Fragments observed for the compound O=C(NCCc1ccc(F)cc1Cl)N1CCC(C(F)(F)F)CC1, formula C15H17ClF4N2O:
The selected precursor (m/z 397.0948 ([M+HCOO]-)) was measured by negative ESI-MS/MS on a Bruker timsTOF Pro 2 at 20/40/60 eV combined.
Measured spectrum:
(143.0066 34);(198.0119 9)
(351.0886 100)
Collision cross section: 194.7
